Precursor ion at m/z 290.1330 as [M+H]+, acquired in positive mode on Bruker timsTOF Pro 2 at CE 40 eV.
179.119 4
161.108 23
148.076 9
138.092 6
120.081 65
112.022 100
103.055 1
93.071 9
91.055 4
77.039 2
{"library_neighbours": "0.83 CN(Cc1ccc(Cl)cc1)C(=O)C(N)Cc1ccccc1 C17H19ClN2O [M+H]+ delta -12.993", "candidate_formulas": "C7H21ClFN7S (+1.9 ppm), C15H19N3OS (+2.9 ppm), C7H15F4N7O (-5.9 ppm), C9H22Cl2FN5 (+7.2 ppm); 27 CHNOPSFCl formulas within 10 ppm", "formula": "C15H19N3OS", "fragments": "179.119 C10H15N2O+; 161.108 C10H13N2+; 148.076 C9H10NO+; 120.081 C8H10N+; 112.022 C5H6NS+; 91.055 C7H7+", "groups": "amide, pyridine, thiazole", "name": "N-methyl-5-(propan-2-yl)-N-[2-(1,3-thiazol-2-yl)ethyl]pyridine-2-carboxamide", "smiles": "C(CN(C)C(=O)c1ccc(C(C)C)cn1)c1nccs1"}
